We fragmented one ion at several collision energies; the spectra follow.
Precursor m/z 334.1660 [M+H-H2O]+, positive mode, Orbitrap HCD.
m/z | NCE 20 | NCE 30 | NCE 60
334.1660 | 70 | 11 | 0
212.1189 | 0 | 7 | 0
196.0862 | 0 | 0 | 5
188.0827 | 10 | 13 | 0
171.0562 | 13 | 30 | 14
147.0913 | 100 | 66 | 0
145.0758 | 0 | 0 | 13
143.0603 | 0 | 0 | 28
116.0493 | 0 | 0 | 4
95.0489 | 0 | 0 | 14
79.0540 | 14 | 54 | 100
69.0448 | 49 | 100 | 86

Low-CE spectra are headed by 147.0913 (C9H11N2+); high-CE spectra are headed by 79.0540 (C6H7+).
Q: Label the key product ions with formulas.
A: 188.0827 C10H10N3O+; 171.0562 C10H7N2O+; 147.0913 C9H11N2+; 145.0758 C9H9N2+; 143.0603 C9H7N2+; 95.0489 C6H7O+; 79.0540 C6H7+; 69.0448 C3H5N2+
Q: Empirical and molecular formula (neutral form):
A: C19H21N5O2
Q: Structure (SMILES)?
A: O=C(NC1CC(Cn2cccn2)CC1O)c1cccc(-c2ccn[nH]2)c1
Q: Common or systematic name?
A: rac-N-[(1R,2R)-2-hydroxy-4-[(1H-pyrazol-1-yl)methyl]cyclopentyl]-3-(1H-pyrazol-3-yl)benzamide
